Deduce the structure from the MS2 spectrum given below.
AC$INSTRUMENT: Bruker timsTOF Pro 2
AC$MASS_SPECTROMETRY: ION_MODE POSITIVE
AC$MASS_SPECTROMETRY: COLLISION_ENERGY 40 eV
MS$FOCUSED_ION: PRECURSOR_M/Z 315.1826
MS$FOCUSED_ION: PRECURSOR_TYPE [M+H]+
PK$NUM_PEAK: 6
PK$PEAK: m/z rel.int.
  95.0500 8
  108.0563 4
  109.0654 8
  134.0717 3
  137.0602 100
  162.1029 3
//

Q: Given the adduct [M+H]+, what is the neutral mass? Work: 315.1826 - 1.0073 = 314.1753 Da.
Mass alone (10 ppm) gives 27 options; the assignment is C17H22N4O2, error +3.3 ppm, RDBE 9.
Fragment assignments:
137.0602 C8H9O2+, loss of C9H14N4
134.0717 C7H8N3+, loss of C10H15NO2
109.0654 C7H9O+, loss of C10H14N4O
108.0563 C5H6N3+, loss of C12H17NO2
95.0500 C6H7O+, loss of C11H16N4O
Q: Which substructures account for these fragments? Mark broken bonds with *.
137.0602 *C(=O)c1c(C)oc(C)c1C
109.0654 *c1c(C)oc(C)c1C
The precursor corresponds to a C17H22N4O2 species with structure Cc1oc(C)c(C(=O)NC2CCN(c3ncccn3)CC2)c1C.
